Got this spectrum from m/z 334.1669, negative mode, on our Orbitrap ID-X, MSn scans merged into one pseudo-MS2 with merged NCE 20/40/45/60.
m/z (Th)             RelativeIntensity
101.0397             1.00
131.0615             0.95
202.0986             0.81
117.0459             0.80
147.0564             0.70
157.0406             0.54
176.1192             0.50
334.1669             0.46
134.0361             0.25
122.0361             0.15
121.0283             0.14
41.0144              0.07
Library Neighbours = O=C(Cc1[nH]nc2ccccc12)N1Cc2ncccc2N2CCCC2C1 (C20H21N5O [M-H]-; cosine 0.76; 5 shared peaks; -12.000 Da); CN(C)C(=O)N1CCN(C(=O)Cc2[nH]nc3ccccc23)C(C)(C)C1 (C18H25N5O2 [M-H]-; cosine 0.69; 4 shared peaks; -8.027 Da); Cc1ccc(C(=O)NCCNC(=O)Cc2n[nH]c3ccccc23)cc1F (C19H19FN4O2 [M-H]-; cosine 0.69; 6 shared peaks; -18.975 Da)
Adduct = [M-H]-
Candidate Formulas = C19H29NS2 (+0.1 ppm), C19H21N5O (-1.3 ppm), C18H25NO5 (+2.7 ppm); 12 CHNOPSFCl formulas within 5 ppm
Formula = C19H21N5O
Fragments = 202.0986 C11H12N3O-; 131.0615 C8H7N2-; 117.0459 C7H5N2-
Smiles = O=C(Cc1[nH]nc2ccccc12)Nc1cc(C2CC3CCC2C3)[nH]n1
